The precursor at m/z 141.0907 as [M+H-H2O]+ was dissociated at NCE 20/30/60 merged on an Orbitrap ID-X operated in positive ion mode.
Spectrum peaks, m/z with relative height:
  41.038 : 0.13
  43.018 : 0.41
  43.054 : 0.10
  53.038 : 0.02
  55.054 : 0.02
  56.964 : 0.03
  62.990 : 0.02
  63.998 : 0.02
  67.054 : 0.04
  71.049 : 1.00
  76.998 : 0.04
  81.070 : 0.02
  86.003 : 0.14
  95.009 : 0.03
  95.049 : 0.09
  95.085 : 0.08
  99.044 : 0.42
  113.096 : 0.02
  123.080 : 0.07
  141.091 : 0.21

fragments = 99.044 C5H7O2+, 71.049 C4H7O+, 43.018 C2H3O+
formula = C8H14O3
smiles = CC(CC1CCCO1)C(=O)O
name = 2-methyl-3-(oxolan-2-yl)propanoic Acid
